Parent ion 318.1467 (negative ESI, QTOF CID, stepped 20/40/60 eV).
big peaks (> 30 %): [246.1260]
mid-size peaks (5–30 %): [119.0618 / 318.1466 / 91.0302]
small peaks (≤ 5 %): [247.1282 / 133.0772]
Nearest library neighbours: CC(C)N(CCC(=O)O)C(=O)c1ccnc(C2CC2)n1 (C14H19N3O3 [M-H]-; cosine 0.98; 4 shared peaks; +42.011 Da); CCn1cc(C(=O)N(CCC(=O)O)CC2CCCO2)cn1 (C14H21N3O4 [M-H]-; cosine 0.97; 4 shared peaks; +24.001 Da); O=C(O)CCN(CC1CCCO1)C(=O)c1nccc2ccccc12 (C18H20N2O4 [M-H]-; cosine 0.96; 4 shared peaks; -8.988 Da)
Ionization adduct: [M-H]-
Suggest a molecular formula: C16H21N3O4
For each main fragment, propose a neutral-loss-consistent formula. 246.1260 C13H16N3O2-; 119.0618 C7H7N2-; 91.0302 C5H3N2-
Canonical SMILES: O=C(c1ccnc(C2CC2)n1)N(CCC(=O)O)C1CCOCC1
